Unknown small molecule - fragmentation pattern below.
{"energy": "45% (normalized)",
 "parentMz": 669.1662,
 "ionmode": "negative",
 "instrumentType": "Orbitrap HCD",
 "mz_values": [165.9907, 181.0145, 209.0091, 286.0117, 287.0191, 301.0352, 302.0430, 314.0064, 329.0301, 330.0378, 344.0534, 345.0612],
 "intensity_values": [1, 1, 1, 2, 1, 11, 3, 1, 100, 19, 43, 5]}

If [M-H]- is correct, the neutral compound is 669.1662 + 1.0073 = 670.1735 Da.
Formula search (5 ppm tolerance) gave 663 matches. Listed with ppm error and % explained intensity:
C34H36ClO10P 0.0 ppm, 100%
C28H29F3N4O12 +0.1 ppm, 100%
C34H30N4O9S +0.2 ppm, 100%
C35H36Cl2O9 -0.2 ppm, 100%
C29H34O18 -1.5 ppm, 100%
Fragment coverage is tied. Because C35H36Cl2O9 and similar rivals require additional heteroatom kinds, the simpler C29H34O18 is chosen (-1.5 ppm; RDBE 13).
Formulas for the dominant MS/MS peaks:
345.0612 C17H13O8-, loss of C12H20O10
344.0534 C17H12O8-, loss of C12H21O10
330.0378 C16H10O8-, loss of C13H23O10
329.0301 C16H9O8-, loss of C13H24O10
302.0430 C15H10O7-, loss of C14H23O11
301.0352 C15H9O7-, loss of C14H24O11
These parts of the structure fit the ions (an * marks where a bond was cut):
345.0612 *Oc1c(-c2ccc(O)c(OC)c2)oc2c(OC)c(O)cc(O)c2c1=O
344.0534 *Oc1c(-c2ccc(O)c(OC)c2)oc2c(OC)c(O)cc(O)c2c1=O
Can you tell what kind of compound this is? Phenylpropanoids and polyketides / Flavonoids
Answer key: Limocitrin 3-O-sophoroside (C29H34O18); SMILES COc1cc(-c2oc3c(OC)c(O)cc(O)c3c(=O)c2OC2OC(CO)C(O)C(O)C2OC2OC(CO)C(O)C(O)C2O)ccc1O
